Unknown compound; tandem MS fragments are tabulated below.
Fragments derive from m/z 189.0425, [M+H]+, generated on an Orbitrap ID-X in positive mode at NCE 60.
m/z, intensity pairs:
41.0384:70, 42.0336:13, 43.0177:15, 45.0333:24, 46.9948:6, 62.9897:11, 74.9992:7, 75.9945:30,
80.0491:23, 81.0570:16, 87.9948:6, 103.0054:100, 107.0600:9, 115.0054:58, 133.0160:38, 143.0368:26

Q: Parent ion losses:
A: CH2O2 (formic acid (or H2O + CO)) to 143.0368, C3H6O2 (C3H6O2 (methyl acetate or propionic acid)) to 115.0054
Q: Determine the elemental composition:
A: C7H9ClN2O2
Q: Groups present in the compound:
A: carboxylic acid; pyrazole; aryl chloride
Q: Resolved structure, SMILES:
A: CCC(C(=O)O)n1cc(Cl)cn1
